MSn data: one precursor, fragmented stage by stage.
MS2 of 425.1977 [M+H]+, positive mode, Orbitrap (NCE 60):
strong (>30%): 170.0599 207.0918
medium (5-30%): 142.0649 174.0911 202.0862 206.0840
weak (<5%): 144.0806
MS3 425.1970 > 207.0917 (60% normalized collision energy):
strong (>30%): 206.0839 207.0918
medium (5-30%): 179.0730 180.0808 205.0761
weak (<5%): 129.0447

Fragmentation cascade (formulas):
C26H25N4O2+ -(C12H14N2O2)-> C14H11N2+
{"formula": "C26H24N4O2", "smiles": "c1(C(NC(=O)c2cc3ccccc3n2CCOC)c2ccccc2)nc2ccccc2[nH]1", "name": "N-[1H-benzimidazol-2-yl(phenyl)methyl]-1-(2-methoxyethyl)-1H-indole-2-carboxamide"}
